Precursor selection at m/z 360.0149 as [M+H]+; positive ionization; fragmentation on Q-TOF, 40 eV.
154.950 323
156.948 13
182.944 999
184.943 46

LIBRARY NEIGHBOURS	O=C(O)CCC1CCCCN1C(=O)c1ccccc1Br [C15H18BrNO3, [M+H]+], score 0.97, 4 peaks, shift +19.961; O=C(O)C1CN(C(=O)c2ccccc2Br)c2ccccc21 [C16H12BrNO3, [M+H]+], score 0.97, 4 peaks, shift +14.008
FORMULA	C16H11BrFN3O
RDBE	12
SMILES	O=C(Nc1cnn(-c2ccccc2F)c1)c1cccc(Br)c1
